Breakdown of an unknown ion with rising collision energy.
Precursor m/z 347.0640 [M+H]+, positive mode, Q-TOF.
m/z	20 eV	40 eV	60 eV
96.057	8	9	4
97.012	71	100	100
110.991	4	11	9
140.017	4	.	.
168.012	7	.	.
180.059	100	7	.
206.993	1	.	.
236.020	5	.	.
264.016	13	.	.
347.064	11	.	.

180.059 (C8H10N3S+) dominates at low energy and 97.012 (C5H5S+) at high energy.
Question: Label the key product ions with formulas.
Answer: 180.059 C8H10N3S+; 110.991 C5H3OS+; 97.012 C5H5S+
Question: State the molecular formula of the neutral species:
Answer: C15H14N4O2S2
Question: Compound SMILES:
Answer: O=C(CNC(=O)c1ccsc1)Nc1ccnn1Cc1ccsc1
